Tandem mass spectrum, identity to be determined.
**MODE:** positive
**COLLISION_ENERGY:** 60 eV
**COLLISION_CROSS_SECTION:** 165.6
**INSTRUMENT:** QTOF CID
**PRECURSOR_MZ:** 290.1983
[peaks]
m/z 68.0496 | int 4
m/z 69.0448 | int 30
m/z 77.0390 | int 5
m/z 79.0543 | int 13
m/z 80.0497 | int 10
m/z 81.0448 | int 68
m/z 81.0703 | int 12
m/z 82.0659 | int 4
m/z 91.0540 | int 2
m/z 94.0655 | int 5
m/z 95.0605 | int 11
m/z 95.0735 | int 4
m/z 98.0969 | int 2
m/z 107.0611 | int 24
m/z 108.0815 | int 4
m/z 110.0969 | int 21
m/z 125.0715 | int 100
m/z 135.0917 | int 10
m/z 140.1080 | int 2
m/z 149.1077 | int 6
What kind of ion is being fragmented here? [M+H]+. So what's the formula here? C15H23N5O. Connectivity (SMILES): OC(CN1CCC(Cn2cccn2)CC1)Cn1cccn1.
